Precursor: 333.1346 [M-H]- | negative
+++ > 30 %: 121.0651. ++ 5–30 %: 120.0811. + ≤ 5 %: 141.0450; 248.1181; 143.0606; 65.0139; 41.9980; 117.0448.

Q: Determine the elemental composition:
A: C19H18N4O2
Q: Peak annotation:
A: 141.0450 C9H5N2-; 121.0651 C8H9O-; 120.0811 C8H10N-
Q: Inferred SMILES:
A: N(=Cc1cnc2ccccc2n1)NC(=O)COc1cc(C)cc(C)c1
Q: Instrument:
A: Orbitrap ID-X
Q: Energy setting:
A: NCE 60%
